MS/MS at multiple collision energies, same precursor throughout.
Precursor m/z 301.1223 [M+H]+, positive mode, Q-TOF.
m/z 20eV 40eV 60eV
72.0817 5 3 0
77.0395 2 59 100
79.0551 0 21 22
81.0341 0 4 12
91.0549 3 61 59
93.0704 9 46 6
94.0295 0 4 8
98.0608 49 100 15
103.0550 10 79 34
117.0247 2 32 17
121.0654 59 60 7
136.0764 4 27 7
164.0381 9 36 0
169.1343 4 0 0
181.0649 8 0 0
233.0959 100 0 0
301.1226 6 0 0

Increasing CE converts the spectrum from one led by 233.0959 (C9H17N2O3S+) to one led by 77.0395 (C6H5+).
Molecular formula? C13H20N2O4S
What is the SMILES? CC1CN(S(=O)(=O)N2CCCC2c2ccco2)CCO1
